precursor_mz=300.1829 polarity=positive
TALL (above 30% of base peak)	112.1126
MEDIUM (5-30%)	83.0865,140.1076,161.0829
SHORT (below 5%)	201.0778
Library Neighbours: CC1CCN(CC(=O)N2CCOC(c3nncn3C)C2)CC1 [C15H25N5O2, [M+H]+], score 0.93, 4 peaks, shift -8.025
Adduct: [M+H]+
Formula: C16H21N5O
Groups: amide, tertiary amine, pyridine, pyrrolidine, pyrazole
Smiles: n1ccccc1-c1n[nH]cc1NC(=O)CN1C(C)CCC1C
Instrument: Bruker timsTOF Pro 2
Collision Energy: 40 eV
